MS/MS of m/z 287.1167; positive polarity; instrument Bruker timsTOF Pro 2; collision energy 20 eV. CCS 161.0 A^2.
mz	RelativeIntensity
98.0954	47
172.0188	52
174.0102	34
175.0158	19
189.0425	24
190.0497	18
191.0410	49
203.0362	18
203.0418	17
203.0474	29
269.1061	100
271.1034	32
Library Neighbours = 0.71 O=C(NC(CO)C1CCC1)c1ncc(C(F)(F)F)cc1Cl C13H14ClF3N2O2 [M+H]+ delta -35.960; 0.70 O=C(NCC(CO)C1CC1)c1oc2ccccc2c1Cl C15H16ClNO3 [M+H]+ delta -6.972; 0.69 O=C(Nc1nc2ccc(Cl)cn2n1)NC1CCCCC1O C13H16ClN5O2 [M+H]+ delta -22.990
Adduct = [M+H]+
Candidate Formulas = C9H12F2N8O (-2.8 ppm), C13H19ClN2O3 (+3.5 ppm), C10H23ClN2O3S (-8.3 ppm), C14H14N4O3 (+9.9 ppm); 32 CHNOPSFCl formulas within 10 ppm
Formula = C13H19ClN2O3
Smiles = Cc1noc(Cl)c1CCC(=O)NCCC1(O)CCC1
